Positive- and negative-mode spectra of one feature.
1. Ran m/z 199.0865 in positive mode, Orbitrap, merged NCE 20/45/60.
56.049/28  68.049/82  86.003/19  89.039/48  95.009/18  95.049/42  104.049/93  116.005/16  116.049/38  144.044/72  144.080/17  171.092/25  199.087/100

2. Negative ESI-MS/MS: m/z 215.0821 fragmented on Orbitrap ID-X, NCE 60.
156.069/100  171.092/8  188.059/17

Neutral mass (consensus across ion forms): 216.0898 from 199.0865 as [M+H-H2O]+, 216.0894 from 215.0821 as [M-H]-
{"formula": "C12H12N2O2", "fragments": "from the [M+H-H2O]+ precursor, 171.092 C11H11N2+", "smiles": "CCc1[nH]c(-c2ccccc2)nc1C(=O)O"}
